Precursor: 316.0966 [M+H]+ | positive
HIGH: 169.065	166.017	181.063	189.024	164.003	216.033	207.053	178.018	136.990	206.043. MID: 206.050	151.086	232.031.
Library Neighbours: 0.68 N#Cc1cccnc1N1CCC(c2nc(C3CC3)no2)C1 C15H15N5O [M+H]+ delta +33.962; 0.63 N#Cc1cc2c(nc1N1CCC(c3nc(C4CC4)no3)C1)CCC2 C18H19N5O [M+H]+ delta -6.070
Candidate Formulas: C15H14ClN5O (+2.0 ppm), C10H19FNO7P (+3.2 ppm), C16H9N7O (+7.8 ppm); 56 CHNOPSFCl formulas within 10 ppm
Formula: C15H14ClN5O
Fragments: 178.018 C8H5ClN3+; 166.017 C7H5ClN3+; 151.086 C8H11N2O+; 136.990 C6H2ClN2+
Smiles: N#Cc1cnc(N2CCC(c3nc(C4CC4)no3)C2)c(Cl)c1
Instrument: Bruker timsTOF Pro 2
Collision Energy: 40 eV
Ccs: 171.8
